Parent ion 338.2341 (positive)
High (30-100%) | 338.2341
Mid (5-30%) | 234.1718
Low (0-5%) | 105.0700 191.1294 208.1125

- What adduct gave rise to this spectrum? [M+H]+
- Deduce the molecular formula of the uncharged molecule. C20H27N5
- Translate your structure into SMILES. CC(c1ccccc1)N1CCN(c2cc(N3CCCC3)ncn2)CC1
- Instrument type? Orbitrap ID-X
- Energy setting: 20% (normalized)
